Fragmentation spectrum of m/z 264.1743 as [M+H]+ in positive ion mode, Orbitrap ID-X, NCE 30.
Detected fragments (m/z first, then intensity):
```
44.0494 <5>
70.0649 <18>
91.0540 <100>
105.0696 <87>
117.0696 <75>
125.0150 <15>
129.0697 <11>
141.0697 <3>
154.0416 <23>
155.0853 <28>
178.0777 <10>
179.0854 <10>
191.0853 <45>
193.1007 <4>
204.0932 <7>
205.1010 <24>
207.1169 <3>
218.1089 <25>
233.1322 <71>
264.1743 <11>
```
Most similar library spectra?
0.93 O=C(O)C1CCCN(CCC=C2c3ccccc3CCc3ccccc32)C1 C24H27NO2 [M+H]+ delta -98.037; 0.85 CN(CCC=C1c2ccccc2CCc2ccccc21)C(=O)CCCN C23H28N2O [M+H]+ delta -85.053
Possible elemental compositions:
C9H19F2N7 (+0.1 ppm), C11H25N3O2S (+1.0 ppm), C19H21N (-1.4 ppm)
So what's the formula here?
C19H21N
Major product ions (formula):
233.1322 C18H17+; 218.1089 C17H14+; 205.1010 C16H13+; 191.0853 C15H11+; 155.0853 C12H11+; 117.0696 C9H9+; 105.0696 C8H9+; 91.0540 C7H7+
Identify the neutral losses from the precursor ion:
CH5N (methylamine) to 233.1322
What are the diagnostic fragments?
91.0540 = benzyl/tropylium
Ring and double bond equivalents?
10
What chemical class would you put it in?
Benzenoids > Dibenzocycloheptenes
Present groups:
secondary amine; benzene ring
Which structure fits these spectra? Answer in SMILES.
CNCCC=C1c2ccccc2CCc2ccccc21
Which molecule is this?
nortriptyline
